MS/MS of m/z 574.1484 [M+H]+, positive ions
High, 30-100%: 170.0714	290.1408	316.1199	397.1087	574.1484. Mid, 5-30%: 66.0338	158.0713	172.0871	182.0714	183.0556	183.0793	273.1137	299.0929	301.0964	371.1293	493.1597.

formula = C25H22F3N7O4S
smiles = NS(=O)(=O)c1cccc(Nc2nccc(N(C)c3ccc(NC(=O)Nc4ccc(OC(F)(F)F)cc4)cc3)n2)c1
instrument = Orbitrap ID-X
collision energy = stepped or merged NCE 20/45/60
